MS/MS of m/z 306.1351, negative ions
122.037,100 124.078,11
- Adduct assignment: [M-H]-
- Mass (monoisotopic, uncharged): 307.1420
- Formula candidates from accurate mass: C16H21NO5 (+1.3 ppm), C9H18FN7O4 (+6.3 ppm), C9H21F4N5S (-9.8 ppm); 25 CHNOPSFCl formulas within 10 ppm
- Assigned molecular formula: C16H21NO5
- What's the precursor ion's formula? C16H20NO5-
- What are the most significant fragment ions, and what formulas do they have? 124.078 C7H10NO-; 122.037 C7H6O2-
- Rings/DBs: 7
- Structure, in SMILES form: COc1cc(C)ccc1OCCC(=O)N1CCC(C(=O)O)C1
- Which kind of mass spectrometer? Bruker timsTOF Pro 2
- Collision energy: 60 eV
- CCS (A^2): 184.8
